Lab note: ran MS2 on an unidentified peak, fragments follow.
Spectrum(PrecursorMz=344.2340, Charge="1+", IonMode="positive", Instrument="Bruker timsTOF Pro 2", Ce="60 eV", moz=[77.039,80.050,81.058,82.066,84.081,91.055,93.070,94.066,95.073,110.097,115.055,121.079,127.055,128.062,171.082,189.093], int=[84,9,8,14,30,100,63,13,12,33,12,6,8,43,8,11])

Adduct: [M+H]+
Fragments: 93.070 C7H9+; 91.055 C7H7+; 77.039 C6H5+
Diagnostic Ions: 84.081 = tetrahydropyridinium (piperidine type), 77.039 = phenyl
Formula: C20H29N3O2
Rdbe: 8
Smiles: COc1cccc(NC2CCN(C(=O)C3(N)CC4(CCC4)C3)CC2)c1
Name: 1-{2-aminospiro[3.3]heptane-2-carbonyl}-N-(3-methoxyphenyl)piperidin-4-amine
